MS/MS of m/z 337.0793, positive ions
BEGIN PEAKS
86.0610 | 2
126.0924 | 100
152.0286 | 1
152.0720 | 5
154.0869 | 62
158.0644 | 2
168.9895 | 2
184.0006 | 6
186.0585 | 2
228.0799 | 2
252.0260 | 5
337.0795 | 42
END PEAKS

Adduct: [M+H]+
Formula: C14H16N4O2S2
Fragments: 184.0006 C6H6N3S2+, 154.0869 C8H12NO2+, 126.0924 C7H12NO+
Groups: amide, lactam, thiophene
Smiles: O=C(Nc1nc(-c2cccs2)ns1)C(CC)N1CCCC1=O
Name: 2-(2-oxopyrrolidin-1-yl)-N-[3-(thiophen-2-yl)-1,2,4-thiadiazol-5-yl]butanamide
Instrument: Bruker timsTOF Pro 2
Collision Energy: 20 eV
Ccs: 178.0
